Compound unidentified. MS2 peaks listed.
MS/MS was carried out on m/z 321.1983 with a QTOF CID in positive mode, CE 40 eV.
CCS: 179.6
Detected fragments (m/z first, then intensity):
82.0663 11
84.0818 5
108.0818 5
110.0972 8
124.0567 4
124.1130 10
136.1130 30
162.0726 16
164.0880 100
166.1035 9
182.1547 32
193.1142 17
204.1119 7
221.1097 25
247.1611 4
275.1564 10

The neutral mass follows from [M+H]+ as 321.1983 - 1.0073 = 320.1910 Da.
Of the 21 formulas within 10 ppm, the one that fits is C18H25FN2O2 (+3.2 ppm, RDBE 7).
Peak-by-peak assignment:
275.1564 C16H20FN2O+, loss of ethanol (C2H6O)
221.1097 C12H14FN2O+, loss of C6H12O
193.1142 C11H14FN2+, loss of C7H12O2
182.1547 C11H20NO+, loss of C7H6FNO
166.1035 C10H13FN+, loss of C8H13NO2
164.0880 C10H11FN+, loss of C8H15NO2
162.0726 C10H9FN+, loss of C8H17NO2
124.1130 C8H14N+, loss of C10H12FNO2
82.0663 C5H8N+, loss of C13H18FNO2
Compound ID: 4-ethoxy-1'-(3-fluorophenyl)-[1,3'-bipiperidin]-2'-one; molecular formula C18H25FN2O2; SMILES CCOC1CCN(C2CCCN(c3cccc(F)c3)C2=O)CC1
